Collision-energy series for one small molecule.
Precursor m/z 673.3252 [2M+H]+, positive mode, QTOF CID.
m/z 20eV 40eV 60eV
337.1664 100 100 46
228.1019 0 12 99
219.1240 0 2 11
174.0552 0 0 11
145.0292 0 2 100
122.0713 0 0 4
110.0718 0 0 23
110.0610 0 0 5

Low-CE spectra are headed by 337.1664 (C19H21N4O2+); high-CE spectra are headed by 145.0292 (C9H5O2+).
Which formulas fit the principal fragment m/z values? 337.1664 C19H21N4O2+; 228.1019 C14H14NO2+; 219.1240 C11H15N4O+; 174.0552 C10H8NO2+; 145.0292 C9H5O2+; 110.0718 C5H8N3+
Candidate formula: C19H20N4O2
Which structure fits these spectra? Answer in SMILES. CN(c1cccnn1)C1CCN(C(=O)c2cc3ccccc3o2)CC1
